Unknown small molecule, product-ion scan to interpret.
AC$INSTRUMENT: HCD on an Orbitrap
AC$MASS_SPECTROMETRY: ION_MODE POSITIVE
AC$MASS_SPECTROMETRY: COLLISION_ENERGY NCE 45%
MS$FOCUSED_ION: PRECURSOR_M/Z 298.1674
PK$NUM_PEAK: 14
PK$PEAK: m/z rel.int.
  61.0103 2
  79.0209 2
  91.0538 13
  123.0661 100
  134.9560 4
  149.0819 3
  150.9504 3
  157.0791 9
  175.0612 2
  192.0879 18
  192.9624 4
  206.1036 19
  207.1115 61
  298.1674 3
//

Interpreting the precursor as [M+H]+ gives M = 298.1674 - 1.0073, i.e. 297.1601 Da.
Tolerance 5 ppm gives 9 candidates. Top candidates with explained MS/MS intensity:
C13H20FN5O2 +0.1 ppm, 89%
C13H28FNOS2 +1.6 ppm, 43%
C16H19N5O +3.9 ppm, 90%
Tie-break: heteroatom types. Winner C16H19N5O (+3.9 ppm, RDBE 10); runner-up C13H20FN5O2 needs more element kinds.
Working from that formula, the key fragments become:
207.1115 C9H13N5O+, loss of C7H7
206.1036 C9H12N5O+, loss of toluene (C7H8)
192.0879 C8H10N5O+, loss of C8H10
123.0661 C5H7N4+, loss of C11H13NO
91.0538 C7H7+, loss of C9H13N5O; benzyl/tropylium
Explained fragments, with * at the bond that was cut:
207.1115 *C(C)(C)c1nc(-c2cnn(C)c2N)no1
206.1036 *C(C)(C)c1nc(-c2cnn(C)c2N)no1
91.0538 *Cc1ccccc1
All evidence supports C16H19N5O with the connectivity c1ccccc1CC(C)(C)c1nc(-c2cnn(C)c2N)no1.
